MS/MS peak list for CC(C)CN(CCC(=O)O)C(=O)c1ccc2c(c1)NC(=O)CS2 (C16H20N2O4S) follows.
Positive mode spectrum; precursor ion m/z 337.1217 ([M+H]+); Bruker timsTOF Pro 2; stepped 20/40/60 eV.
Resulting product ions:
122.007:300[C6H4NS+] 164.018:141[C8H6NOS+] 192.013:999[C9H6NO2S+] 319.113:25[C16H19N2O3S+] 337.122:34[C16H21N2O4S+]
Collision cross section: 181.5
